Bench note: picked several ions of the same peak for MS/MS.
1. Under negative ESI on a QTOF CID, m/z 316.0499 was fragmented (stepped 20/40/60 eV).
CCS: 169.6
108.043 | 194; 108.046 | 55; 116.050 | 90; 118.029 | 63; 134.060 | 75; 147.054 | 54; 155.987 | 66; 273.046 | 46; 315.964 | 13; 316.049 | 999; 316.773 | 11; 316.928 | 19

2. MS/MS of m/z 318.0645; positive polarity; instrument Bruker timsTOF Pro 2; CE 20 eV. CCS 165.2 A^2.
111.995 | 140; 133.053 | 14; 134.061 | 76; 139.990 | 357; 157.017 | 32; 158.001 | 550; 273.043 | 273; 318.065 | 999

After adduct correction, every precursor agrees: 317.0572 from 316.0499 as [M-H]-; 317.0572 from 318.0645 as [M+H]+.
FORMULA	C15H12ClN3O3
FRAGMENTS	from the [M+H]+ precursor, 273.043 C14H10ClN2O2+, 157.017 C6H6ClN2O+, 139.990 C6H3ClNO+, 134.061 C8H8NO+, 111.995 C5H3ClN+
SMILES	NC(=O)C1CN(C(=O)c2cc(Cl)ccn2)c2ccccc2O1
